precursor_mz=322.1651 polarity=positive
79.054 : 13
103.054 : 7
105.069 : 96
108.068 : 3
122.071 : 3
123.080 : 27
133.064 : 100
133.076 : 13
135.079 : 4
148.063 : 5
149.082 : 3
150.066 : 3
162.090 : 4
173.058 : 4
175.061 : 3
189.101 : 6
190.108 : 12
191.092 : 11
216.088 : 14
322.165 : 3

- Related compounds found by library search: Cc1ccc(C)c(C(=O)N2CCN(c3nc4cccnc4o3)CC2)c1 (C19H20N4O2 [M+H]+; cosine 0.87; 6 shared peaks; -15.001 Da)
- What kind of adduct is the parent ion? [M+H]+
- Formula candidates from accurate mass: C13H19F4N5 (+0.5 ppm), C14H24FNO6 (-2.9 ppm), C18H19N5O (-3.5 ppm); 13 CHNOPSFCl formulas within 5 ppm
- Formula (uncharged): C18H19N5O
- Calc. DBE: 12
- Structure, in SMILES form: n1cc(NC(=O)c2cc(C)ccc2C)cnc1-n1nc(C)cc1C
- MS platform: Orbitrap ID-X
- Energy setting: 60% (normalized)
